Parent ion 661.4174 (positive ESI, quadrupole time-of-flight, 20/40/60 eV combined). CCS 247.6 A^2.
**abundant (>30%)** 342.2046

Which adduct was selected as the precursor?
[2M+Na]+
Identify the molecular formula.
C19H29NO3
